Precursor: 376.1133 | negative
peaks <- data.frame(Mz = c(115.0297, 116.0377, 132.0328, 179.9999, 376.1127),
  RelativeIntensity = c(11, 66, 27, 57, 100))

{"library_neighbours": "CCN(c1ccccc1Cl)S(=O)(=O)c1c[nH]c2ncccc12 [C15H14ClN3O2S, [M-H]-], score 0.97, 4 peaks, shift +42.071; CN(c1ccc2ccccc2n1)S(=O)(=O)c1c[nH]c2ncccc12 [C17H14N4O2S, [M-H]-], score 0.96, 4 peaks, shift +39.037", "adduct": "[M-H]-", "formula": "C21H19N3O2S", "fragments": "179.9999 C7H4N2O2S-, 116.0377 C7H4N2-, 115.0297 C7H3N2-", "smiles": "O=S(=O)(c1c[nH]c2ncccc12)N(CCc1ccccc1)c1ccccc1", "instrument": "Bruker timsTOF Pro 2", "collision_energy": "20/40/60 eV combined", "ccs": "187.4"}
